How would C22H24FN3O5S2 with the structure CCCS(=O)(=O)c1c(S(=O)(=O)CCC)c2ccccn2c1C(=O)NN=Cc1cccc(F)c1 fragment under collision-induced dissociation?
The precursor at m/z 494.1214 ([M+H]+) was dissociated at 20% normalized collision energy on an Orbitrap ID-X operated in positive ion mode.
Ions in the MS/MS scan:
223.066 -> 7
314.015 -> 43 "C12H12NO5S2+"
330.083 -> 25 "C14H20NO4S2+"
332.026 -> 5
356.062 -> 100 "C15H18NO5S2+"
